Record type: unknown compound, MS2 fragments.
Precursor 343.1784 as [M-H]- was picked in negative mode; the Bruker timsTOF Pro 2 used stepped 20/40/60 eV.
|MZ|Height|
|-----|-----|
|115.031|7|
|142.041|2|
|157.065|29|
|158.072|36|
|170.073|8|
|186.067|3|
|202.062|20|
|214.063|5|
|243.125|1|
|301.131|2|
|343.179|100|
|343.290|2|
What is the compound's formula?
C18H24N4O3
What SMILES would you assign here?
Cc1nc(-c2cccc(C(=O)OCC(=O)N(C(C)C)C(C)C)c2)n[nH]1
